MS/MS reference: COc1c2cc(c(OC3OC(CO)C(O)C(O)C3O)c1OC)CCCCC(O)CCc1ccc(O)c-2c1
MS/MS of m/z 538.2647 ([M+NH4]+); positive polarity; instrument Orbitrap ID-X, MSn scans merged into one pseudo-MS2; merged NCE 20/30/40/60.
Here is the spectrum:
# W, <5%
202.078
# M, 5-30%
83.049 [C5H7O+] / 128.062 / 137.059 / 168.057 / 196.052 / 199.075 / 211.076 / 227.071 / 239.070 / 241.086 / 253.086 / 271.097 / 309.149 [C20H21O3+] / 359.186 [C21H27O5+]
# S, >30%
341.175 [C21H25O4+]
